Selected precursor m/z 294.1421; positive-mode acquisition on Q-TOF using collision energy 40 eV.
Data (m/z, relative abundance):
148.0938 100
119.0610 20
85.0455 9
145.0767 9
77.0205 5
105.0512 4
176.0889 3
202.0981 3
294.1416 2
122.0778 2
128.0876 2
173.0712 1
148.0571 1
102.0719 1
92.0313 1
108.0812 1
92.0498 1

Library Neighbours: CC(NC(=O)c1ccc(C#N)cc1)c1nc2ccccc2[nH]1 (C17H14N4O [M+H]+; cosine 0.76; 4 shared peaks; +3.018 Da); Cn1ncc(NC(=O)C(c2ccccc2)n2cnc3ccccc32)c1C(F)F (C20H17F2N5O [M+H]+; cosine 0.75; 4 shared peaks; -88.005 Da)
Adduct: [M+H]+
Neutral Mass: 293.1340
Formula: C15H17F2N3O
Rdbe: 8
Name: 2-(1H-1,3-benzodiazol-1-yl)-1-[3-(2,2-difluoroethyl)azetidin-1-yl]propan-1-one
Smiles: CC(C(=O)N1CC(CC(F)F)C1)n1cnc2ccccc21
